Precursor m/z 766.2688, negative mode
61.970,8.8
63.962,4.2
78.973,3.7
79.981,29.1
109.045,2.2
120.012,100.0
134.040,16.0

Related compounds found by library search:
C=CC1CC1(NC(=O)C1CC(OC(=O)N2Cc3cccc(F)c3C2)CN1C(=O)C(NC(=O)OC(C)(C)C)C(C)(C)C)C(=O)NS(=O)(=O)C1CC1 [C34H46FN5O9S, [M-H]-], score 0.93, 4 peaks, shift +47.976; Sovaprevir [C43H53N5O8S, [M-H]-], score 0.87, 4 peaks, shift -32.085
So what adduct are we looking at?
[M+Cl]-
Mass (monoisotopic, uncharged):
731.3000
Q: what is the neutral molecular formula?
C35H46FN5O9S
Identify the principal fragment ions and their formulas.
79.981 H2NO2S-, 78.973 HNO2S-, 63.962 O2S-, 61.970 NOS-
SMILES:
CC(C)(C)OC(=O)NC1CCCCCC=CC2CC2(C(=O)NS(=O)(=O)C2CC2)NC(=O)C2CC(OC(=O)N3Cc4cccc(F)c4C3)CN2C1=O
Name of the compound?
Danoprevir
Instrument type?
Orbitrap ID-X
Which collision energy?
NCE 60
